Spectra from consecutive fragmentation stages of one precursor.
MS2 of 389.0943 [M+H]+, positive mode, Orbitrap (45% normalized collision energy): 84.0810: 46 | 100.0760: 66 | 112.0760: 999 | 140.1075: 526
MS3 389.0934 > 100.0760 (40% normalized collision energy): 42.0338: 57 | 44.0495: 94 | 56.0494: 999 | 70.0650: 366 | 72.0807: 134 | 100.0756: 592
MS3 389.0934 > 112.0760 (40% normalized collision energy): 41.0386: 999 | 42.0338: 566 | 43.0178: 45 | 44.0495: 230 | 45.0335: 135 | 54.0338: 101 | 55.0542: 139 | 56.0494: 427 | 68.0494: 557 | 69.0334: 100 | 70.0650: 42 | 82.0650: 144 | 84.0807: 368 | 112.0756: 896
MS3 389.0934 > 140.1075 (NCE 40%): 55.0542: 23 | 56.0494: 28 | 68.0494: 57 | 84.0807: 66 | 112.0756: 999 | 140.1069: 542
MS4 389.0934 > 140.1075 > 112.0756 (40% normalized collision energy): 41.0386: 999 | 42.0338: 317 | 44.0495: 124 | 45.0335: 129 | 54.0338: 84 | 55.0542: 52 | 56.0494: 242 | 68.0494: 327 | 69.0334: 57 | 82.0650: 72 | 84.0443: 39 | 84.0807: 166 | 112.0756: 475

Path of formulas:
C16H22ClN2O5S+ -(C11H12ClNO4S)-> C5H10NO+
C16H22ClN2O5S+ -(C10H12ClNO4S)-> C6H10NO+
C16H22ClN2O5S+ -(C8H8ClNO4S)-> C8H14NO+ -(C2H4)-> C6H10NO+
FORMULA: C16H21ClN2O5S
SMILES: OC(=O)c1cc(Cl)c(C)c(S(=O)(=O)NCC2(N3CCOCC3)CC2)c1
NAME: 3-chloro-4-methyl-5-({[1-(morpholin-4-yl)cyclopropyl]methyl}sulfamoyl)benzoic acid
